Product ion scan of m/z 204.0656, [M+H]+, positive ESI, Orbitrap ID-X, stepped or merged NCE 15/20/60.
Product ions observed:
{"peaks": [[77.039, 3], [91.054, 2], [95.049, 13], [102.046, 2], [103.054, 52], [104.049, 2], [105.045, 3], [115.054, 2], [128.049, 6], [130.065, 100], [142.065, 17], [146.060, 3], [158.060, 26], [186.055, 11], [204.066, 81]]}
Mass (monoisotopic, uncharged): 203.0582
Formula, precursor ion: C11H10NO3+
Fragment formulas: 186.055 C11H8NO2+; 158.060 C10H8NO+; 142.065 C10H8N+; 130.065 C9H8N+; 128.049 C9H6N+
m/z 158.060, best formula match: C10H8NO+
Neutral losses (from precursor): H2O (water) to 186.055; CH2O2 (formic acid (or H2O + CO)) to 158.060
Anything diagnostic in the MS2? 77.039 = phenyl
MolecularFormula: C11H9NO3
Ring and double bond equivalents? 8
Can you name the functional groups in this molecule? carboxylic acid, benzene ring, pyridine
Deduced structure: Cc1cccc2c(=O)c(C(=O)O)c[nH]c12
What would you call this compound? 4-hydroxy-8-methylquinoline-3-carboxylic acid
